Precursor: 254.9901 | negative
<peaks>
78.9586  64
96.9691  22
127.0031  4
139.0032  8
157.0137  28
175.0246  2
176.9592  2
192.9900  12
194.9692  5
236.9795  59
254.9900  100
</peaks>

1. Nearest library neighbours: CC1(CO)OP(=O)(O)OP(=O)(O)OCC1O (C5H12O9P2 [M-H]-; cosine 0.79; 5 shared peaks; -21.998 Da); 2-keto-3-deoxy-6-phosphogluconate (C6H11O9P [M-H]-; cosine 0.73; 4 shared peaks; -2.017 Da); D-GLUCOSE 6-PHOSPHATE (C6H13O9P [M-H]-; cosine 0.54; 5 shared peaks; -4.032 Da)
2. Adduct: [M-H]-
3. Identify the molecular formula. C6H9O9P
4. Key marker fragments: 96.9691 = dihydrogen phosphate; 78.9586 = metaphosphate
5. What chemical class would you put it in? Dihydrofurans / Furanones
6. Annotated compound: L-Ascorbic acid 2-phosphate
7. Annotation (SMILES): O=C1OC(C(O)CO)C(O)=C1OP(=O)(O)O
8. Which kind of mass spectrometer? Orbitrap ID-X
9. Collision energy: NCE 20
